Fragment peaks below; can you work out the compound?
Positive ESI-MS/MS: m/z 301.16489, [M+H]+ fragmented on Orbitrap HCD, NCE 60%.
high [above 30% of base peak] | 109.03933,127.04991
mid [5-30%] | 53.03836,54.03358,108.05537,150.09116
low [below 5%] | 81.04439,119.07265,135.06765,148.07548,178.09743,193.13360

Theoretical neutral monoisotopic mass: 300.1586. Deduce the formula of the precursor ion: C16H21N4O2+. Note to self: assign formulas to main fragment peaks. 150.09116 C9H12NO+, 109.03933 C5H5N2O+, 108.05537 C5H6N3+, 54.03358 C3H4N+, 53.03836 C4H5+. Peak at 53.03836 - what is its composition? C4H5+. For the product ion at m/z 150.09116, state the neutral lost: C7H9N3O. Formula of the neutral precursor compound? C16H20N4O2. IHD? 9. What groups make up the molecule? amide; methoxy; aniline nitrogen; benzene ring; piperazine; pyrazole. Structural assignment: COc1cccc(N2CCN(C(=O)c3[nH]ncc3C)CC2)c1.
